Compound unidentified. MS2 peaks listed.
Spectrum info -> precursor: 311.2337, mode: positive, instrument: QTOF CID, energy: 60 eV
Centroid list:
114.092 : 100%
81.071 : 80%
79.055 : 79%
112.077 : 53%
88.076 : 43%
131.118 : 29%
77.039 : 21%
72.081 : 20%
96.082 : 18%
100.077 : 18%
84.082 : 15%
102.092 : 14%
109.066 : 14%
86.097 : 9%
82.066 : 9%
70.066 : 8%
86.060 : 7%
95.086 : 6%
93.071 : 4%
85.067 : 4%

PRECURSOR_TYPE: [M+H]+. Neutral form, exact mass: 310.2256. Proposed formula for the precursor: C17H31N2O3+. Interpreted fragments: 131.118 C6H15N2O+; 114.092 C6H12NO+; 112.077 C6H10NO+; 88.076 C4H10NO+; 81.071 C6H9+; 79.055 C6H7+; 77.039 C6H5+; 72.081 C4H10N+. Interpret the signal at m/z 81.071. C6H9+. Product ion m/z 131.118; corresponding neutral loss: C11H16O2. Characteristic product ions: 100.077 = methylene-morpholinium. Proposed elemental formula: C17H30N2O3. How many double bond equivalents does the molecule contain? 4. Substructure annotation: amide; alcohol; tertiary amine; morpholine. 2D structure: CN1CCOC(CN(CC2CC2)C(=O)CC2(O)CCCC2)C1.
